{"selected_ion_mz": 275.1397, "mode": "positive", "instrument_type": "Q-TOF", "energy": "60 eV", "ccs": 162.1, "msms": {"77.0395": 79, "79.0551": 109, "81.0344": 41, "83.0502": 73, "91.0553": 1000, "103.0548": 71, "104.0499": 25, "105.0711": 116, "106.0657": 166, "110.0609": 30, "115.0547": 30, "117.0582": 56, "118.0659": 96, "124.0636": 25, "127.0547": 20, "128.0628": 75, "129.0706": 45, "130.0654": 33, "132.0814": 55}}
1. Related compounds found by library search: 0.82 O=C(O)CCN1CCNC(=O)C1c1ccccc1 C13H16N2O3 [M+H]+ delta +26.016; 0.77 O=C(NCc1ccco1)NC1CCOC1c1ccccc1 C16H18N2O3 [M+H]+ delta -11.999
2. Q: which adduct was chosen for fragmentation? [M+H]+
3. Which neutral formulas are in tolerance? C15H18N2O3 (+2.5 ppm), C11H22F3O2P (+5.4 ppm), C10H19ClN6O (+5.6 ppm); 19 CHNOPSFCl formulas within 10 ppm
4. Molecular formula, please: C15H18N2O3
5. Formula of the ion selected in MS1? C15H19N2O3+
6. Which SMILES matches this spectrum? O=C1NCCN(CC2(C(=O)O)CC2)C1c1ccccc1
7. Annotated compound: 1-[(3-oxo-2-phenylpiperazin-1-yl)methyl]cyclopropane-1-carboxylic acid
